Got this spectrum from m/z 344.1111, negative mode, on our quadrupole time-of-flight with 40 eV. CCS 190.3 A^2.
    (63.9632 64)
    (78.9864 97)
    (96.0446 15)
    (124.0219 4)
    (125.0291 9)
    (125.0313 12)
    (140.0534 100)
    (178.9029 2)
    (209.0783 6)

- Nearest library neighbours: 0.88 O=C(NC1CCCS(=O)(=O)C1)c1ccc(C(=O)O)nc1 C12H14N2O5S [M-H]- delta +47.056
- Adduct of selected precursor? [M-H]-
- Possible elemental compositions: C14H23N3O3S2 (+0.8 ppm), C19H17F2NO3 (+2.1 ppm), C17H14F3N5 (-5.1 ppm); 68 CHNOPSFCl formulas within 10 ppm
- Composition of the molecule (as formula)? C14H23N3O3S2
- Interpreted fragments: 140.0534 C7H10NS-; 78.9864 CH3O2S-; 63.9632 O2S-
- Suggested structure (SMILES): CC(NC(=O)NC1CCS(=O)(=O)C1)c1nc(C(C)(C)C)cs1
